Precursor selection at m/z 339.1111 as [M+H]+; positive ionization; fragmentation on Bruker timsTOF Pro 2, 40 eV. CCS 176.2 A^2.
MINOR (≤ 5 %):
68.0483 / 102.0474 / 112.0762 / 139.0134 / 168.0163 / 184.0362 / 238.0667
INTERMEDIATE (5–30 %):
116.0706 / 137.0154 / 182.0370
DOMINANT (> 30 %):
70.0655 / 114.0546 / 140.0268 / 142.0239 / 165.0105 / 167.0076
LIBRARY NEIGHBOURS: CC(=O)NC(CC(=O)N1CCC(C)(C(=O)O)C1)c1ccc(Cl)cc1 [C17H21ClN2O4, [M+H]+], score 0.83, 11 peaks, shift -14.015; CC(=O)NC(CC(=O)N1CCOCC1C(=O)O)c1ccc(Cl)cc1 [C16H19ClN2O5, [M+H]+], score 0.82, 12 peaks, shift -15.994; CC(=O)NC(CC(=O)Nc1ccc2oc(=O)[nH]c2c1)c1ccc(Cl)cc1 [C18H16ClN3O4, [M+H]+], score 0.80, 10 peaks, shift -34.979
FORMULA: C16H19ClN2O4
FRAGMENTS: 165.0105 C9H6ClO+, 140.0268 C7H7ClN+, 114.0546 C5H8NO2+
DIAGNOSTIC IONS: 70.0655 = pyrrolinium (proline/pyrrolidine immonium)
SMILES: CC(=O)NC(CC(=O)N1CCCC1C(=O)O)c1ccc(Cl)cc1
